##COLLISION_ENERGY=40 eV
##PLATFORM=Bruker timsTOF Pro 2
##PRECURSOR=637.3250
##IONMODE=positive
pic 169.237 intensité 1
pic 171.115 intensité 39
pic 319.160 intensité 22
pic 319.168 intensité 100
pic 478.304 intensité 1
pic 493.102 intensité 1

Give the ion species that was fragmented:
[2M+H]+
Neutral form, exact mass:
318.1580
Chemical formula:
C17H22N2O4
Which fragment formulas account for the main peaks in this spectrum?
171.115 C8H15N2O2+
Top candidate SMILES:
N1(CC2CCN(C(=O)Cc3ccc(C)c(O)c3)C2)CCOC1=O
